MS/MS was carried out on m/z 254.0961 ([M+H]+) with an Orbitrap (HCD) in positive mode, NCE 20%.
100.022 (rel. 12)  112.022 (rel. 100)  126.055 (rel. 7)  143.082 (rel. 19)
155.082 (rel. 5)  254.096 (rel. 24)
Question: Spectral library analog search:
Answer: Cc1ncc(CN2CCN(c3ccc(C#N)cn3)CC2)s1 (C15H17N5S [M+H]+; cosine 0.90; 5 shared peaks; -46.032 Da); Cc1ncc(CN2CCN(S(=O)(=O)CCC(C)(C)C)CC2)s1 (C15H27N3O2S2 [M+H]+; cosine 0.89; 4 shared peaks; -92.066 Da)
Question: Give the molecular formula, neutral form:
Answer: C11H15N3O2S
Question: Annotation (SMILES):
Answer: Cc1ncsc1CNC(=O)C1CCNC(=O)C1
